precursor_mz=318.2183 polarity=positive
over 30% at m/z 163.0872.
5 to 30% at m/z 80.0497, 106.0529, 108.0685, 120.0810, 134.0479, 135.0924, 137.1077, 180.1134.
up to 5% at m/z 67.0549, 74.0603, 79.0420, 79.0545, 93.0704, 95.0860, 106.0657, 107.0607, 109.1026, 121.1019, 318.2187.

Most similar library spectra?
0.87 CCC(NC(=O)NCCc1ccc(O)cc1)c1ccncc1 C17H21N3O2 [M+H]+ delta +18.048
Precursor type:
[M+H]+
Neutral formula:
C18H27N3O2
What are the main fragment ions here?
163.0872 C9H11N2O+; 134.0479 C7H6N2O+; 120.0810 C8H10N+; 108.0685 C6H8N2+; 80.0497 C5H6N+
Which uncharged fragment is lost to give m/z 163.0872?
C9H17NO
Structure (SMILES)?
CCC(NC(=O)NC1CCOC2(CCCC2)C1)c1ccncc1
Which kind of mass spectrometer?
Bruker timsTOF Pro 2
CE:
40 eV
Collision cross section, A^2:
191.4
